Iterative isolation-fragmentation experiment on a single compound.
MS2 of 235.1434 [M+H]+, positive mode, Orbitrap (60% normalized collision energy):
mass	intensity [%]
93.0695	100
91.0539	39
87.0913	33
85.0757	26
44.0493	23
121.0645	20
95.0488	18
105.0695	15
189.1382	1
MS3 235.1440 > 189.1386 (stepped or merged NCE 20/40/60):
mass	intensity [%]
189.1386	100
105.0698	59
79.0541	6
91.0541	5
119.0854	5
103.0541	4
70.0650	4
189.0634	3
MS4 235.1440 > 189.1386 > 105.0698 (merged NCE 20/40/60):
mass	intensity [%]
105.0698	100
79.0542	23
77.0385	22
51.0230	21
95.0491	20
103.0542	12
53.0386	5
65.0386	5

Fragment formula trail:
C13H19N2O2+ -(CH2O2)-> C12H17N2+ -(C4H8N2)-> C8H9+
Anyone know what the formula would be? C13H18N2O2. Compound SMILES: Cc1cccc(C(C(=O)O)N2CCNCC2)c1.
